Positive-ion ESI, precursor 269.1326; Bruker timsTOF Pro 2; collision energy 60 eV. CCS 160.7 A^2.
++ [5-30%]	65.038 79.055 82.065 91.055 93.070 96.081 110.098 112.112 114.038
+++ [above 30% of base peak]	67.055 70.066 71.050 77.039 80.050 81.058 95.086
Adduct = [M+H]+
Formula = C13H20N2O2S
Smiles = s1cc(C)c(NC(=O)N2CCCC2CCCO)c1
